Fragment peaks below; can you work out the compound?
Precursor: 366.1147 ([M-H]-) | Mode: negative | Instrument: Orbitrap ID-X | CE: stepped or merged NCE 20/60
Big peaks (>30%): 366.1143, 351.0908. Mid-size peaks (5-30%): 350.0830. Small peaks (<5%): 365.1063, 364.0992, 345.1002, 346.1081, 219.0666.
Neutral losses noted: CH3 (a methyl radical) to 351.0908. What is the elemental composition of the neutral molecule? C22H14FN5. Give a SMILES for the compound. Cc1[nH]c2ccc(F)cc2c1-c1nc2c3cccnc3c3ncccc3c2[nH]1.
